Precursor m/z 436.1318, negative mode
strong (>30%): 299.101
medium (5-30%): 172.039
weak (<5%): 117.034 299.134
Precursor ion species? [M-H]-
Chemical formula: C23H20FN3O5
Molecular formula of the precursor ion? C23H19FN3O5-
Putative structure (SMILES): O=C(Cn1c(=O)n(-c2ccc(F)cc2)c(=O)c2oc3ccccc3c21)NCC1CCCO1
Which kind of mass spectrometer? Orbitrap ID-X
Energy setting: NCE 30%
